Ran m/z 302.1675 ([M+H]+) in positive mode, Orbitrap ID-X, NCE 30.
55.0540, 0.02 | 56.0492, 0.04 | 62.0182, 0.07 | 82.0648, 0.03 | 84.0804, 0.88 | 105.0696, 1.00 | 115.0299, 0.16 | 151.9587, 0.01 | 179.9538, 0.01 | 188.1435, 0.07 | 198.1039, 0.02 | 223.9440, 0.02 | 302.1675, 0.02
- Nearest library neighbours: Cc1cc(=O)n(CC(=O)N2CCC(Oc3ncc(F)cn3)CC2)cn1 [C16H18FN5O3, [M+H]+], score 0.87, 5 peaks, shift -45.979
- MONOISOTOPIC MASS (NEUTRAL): 301.1590
- Candidate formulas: C7H21F2N9S (-2.1 ppm), C11H22F3N3O3 (-3.7 ppm), C17H20FN3O (+3.9 ppm); 10 CHNOPSFCl formulas within 5 ppm
- Provide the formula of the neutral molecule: C17H20FN3O
- Which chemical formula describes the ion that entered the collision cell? C17H21FN3O+
- Which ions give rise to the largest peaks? 188.1435 C13H18N+; 115.0299 C4H4FN2O+; 105.0696 C8H9+; 84.0804 C5H10N+; 82.0648 C5H8N+; 56.0492 C3H6N+
